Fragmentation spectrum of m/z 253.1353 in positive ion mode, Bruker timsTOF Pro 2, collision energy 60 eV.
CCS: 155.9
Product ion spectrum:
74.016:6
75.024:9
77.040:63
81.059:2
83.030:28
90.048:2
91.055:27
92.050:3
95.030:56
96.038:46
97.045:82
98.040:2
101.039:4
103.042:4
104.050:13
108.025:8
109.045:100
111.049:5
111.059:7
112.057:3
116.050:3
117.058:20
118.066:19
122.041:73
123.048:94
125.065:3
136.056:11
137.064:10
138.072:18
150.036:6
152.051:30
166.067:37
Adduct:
[M+H]+
Diagnostic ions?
109.045 = fluorobenzyl
Candidate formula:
C13H17FN2O2
Groups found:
amide; alcohol; aniline nitrogen; benzene ring; aryl fluoride
Any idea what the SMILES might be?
c1cc(C(=O)NC2CC(O)C2)c(F)cc1N(C)C
